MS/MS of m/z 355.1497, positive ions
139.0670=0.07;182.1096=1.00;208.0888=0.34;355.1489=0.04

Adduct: [M+H]+
Formula: C15H17F3N6O
Precursor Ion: C15H18F3N6O+
Groups: urea; pyridine; piperazine; pyrazole; aryl fluoride
Smiles: c1ccc(F)c(N2CCN(C(=O)Nc3cnn(CC(F)F)c3)CC2)n1
Instrument: Bruker timsTOF Pro 2
Collision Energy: 20 eV
Ccs: 170.1
